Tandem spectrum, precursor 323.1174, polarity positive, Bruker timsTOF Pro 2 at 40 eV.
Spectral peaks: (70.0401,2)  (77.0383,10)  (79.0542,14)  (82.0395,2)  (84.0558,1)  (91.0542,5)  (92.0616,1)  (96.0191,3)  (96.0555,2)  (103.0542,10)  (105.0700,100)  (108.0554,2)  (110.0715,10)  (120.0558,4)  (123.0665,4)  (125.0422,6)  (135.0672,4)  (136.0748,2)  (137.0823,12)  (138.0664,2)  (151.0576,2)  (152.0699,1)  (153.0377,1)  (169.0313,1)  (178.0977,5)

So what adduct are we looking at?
[M+H]+
Neutral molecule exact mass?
322.1100
Annotated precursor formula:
C14H19N4O3S+
Fragmentation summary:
137.0823 C6H9N4+, 105.0700 C8H9+, 103.0542 C8H7+
Which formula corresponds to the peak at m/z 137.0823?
C6H9N4+
Which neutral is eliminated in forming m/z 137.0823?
C8H10O3S
So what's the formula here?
C14H18N4O3S
Give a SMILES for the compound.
Cc1ccc(S(=O)(=O)NC2CCOC2c2ncn[nH]2)c(C)c1
